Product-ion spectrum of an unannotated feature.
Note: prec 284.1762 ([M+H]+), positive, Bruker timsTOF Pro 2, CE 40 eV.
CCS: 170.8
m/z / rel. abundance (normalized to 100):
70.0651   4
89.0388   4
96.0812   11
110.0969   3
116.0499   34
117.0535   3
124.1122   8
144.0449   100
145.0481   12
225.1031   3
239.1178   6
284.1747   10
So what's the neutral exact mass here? 283.1685
Q: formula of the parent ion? C17H22N3O+
Loss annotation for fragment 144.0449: C8H16N2
Fingerprint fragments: 70.0651 = pyrrolinium (proline/pyrrolidine immonium)
Which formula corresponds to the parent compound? C17H21N3O
Substructure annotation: amide; tertiary amine; nitrile; benzene ring; piperidine; pyrrolidine
Molecular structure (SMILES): CN1CCC2CCN(C(=O)c3cccc(CC#N)c3)C2C1
